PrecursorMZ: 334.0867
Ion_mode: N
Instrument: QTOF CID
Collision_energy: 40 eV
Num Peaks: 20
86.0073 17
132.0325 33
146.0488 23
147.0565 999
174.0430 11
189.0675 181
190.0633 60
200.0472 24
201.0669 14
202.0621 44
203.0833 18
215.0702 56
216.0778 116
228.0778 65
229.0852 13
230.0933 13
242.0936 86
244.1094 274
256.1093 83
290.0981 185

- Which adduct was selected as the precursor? [M-H]-
- Give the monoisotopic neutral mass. 335.0940
- Empirical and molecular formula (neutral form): C15H17N3O4S
- Can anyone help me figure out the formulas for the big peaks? 290.0981 C14H16N3O2S-; 244.1094 C13H14N3O2-; 147.0565 C8H7N2O-
- SMILES: Cn1c(=O)[nH]c2ccc(C(=O)NC3(C(=O)O)CCSCC3)cc21
